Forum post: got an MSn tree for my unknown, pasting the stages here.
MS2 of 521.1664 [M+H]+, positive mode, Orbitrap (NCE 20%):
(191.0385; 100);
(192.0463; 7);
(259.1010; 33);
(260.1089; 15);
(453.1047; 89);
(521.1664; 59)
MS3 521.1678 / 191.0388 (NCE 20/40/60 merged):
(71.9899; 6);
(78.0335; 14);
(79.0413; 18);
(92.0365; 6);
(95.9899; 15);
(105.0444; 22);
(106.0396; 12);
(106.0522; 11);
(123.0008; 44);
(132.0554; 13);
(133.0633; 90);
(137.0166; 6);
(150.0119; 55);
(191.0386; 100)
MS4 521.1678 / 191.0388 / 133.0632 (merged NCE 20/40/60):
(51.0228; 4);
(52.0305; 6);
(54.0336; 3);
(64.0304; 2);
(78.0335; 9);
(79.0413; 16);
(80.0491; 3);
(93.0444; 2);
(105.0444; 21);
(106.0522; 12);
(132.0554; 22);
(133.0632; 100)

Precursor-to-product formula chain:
C27H29N4O3S2+, minus C19H22O3S gives C8H7N4S+
{"formula": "C27H28N4O3S2", "smiles": "c1cncc(-n2c(COc3ccc(-c4ccc(S(C)(=O)=O)cc4)c(C)c3)nnc2SC2CCCC2)c1"}
